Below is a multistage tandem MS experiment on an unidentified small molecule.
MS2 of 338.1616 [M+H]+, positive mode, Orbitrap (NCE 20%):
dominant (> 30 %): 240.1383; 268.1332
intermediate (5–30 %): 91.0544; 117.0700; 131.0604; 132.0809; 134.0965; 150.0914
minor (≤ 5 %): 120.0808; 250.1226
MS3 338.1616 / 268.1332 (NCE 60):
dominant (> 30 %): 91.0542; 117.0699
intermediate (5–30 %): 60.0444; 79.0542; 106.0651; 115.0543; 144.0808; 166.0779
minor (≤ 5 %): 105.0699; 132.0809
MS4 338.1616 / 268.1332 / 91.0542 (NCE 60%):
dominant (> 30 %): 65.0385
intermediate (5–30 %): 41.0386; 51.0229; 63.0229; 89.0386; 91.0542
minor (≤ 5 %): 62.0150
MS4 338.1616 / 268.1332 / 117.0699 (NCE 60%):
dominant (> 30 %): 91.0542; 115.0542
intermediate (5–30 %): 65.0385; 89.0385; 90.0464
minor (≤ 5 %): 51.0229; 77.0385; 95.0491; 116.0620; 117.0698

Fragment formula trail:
C18H20N5O2+, minus CH2N4 gives C17H18NO2+, minus C10H11NO2 gives C7H7+
C18H20N5O2+, minus CH2N4 gives C17H18NO2+, minus C8H9NO2 gives C9H9+
{"formula": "C18H19N5O2", "smiles": "O=C(NC(CO)Cc1ccccc1)C(c1ccccc1)n1cnnn1"}
